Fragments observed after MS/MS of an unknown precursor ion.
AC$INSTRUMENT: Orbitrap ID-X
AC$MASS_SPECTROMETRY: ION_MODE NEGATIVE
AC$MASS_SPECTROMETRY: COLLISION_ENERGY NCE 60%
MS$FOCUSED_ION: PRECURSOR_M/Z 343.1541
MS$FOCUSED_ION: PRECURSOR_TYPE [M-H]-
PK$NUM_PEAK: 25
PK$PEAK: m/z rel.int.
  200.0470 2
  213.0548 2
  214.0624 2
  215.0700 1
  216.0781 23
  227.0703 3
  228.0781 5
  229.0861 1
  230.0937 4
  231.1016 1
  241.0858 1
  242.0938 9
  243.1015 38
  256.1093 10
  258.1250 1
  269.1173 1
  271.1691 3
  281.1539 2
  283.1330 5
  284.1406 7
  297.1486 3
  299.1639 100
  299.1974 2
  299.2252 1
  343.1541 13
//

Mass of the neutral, [M-H]- basis: 343.1541 + 1.0073 = 344.1614 Da
Candidates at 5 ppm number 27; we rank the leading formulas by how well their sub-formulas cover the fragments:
C20H24O5 -2.9 ppm, 99%
C18H26F2O2S -2.3 ppm, 98%
C10H22F2N6O5 -1.7 ppm, 78%
C11H26FN4O5P -3.2 ppm, 74%
Tie-break: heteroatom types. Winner C20H24O5 (-2.9 ppm, RDBE 9); runner-up C18H26F2O2S needs more element kinds.
Fragments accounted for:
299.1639 C19H23O3-, loss of carbon dioxide (CO2)
284.1406 C18H20O3-, loss of C2H3O2
256.1093 C16H16O3-, loss of C4H7O2
243.1015 C15H15O3-, loss of C5H8O2
242.0938 C15H14O3-, loss of C5H9O2
228.0781 C14H12O3-, loss of C6H11O2
216.0781 C13H12O3-, loss of C7H11O2
Portions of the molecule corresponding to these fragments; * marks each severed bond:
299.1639 *C1C(=O)c2cc(C(C)C)c(O)c(O)c2C2(*)CCCC(C)(C)C12
So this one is Galdosol, C20H24O5, with SMILES CC(C)c1cc2c(c(O)c1O)C13CCCC(C)(C)C1C(OC3=O)C2=O.
Class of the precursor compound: Terpene lactones
